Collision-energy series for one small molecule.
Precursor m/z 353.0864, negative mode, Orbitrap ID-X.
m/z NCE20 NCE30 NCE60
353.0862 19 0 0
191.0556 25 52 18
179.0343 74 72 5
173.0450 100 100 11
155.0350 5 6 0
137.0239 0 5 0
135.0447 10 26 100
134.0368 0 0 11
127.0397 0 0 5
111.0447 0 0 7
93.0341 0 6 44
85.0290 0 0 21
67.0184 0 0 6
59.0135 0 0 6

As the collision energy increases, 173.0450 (C7H9O5-) gives way to 135.0447 (C8H7O2-) as the dominant ion.
Which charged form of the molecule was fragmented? [M-H]-. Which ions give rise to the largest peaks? 191.0556 C7H11O6-; 179.0343 C9H7O4-; 173.0450 C7H9O5-; 135.0447 C8H7O2-; 134.0368 C8H6O2-; 93.0341 C6H5O-; 85.0290 C4H5O2-. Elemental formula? C16H18O9. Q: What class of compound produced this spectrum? Alcohols and polyols. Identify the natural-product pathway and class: Shikimates and Phenylpropanoids > Phenylpropanoids (C6-C3). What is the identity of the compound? Cryptochlorogenic acid. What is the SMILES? O=C(C=Cc1ccc(O)c(O)c1)OC1C(O)CC(O)(C(=O)O)CC1O. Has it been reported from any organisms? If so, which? Prunus domestica, Morus alba, among others.
